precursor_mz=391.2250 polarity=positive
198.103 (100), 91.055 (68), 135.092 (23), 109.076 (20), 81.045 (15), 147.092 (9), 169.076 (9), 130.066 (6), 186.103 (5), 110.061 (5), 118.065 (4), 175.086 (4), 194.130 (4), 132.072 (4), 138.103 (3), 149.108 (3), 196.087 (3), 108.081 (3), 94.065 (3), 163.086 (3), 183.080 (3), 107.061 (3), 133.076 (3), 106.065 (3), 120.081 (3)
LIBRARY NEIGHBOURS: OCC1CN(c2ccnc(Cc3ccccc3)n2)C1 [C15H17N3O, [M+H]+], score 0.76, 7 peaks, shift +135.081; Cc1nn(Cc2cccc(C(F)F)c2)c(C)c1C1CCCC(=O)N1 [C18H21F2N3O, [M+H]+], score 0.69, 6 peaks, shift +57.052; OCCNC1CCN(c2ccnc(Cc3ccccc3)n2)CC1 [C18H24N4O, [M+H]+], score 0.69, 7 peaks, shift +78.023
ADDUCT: [M+H]+
NEUTRAL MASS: 390.2168
FORMULA: C22H26N6O
FRAGMENTS: 198.103 C12H12N3+; 135.092 C8H11N2+; 91.055 C7H7+
SMILES: Cc1c(C2C(CNc3ccnc(Cc4ccccc4)n3)CC(=O)N2C)cnn1C
INSTRUMENT: Bruker timsTOF Pro 2
COLLISION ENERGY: 60 eV
CCS: 202.8
